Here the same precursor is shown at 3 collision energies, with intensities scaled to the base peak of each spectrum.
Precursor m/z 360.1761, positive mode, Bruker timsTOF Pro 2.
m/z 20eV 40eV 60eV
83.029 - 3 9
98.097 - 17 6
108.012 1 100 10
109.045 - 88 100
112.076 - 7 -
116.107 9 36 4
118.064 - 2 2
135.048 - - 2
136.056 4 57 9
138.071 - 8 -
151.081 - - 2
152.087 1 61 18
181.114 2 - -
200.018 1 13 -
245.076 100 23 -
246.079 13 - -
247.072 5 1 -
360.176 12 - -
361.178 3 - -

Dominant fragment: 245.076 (C10H14FN2O2S+) at low energy, 109.045 (C7H6F+) at high energy.
1. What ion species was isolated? [M+H]+
2. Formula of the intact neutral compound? C16H26FN3O3S
3. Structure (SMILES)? CC1CN(S(=O)(=O)NCC(c2cccc(F)c2)N(C)C)CC(C)O1
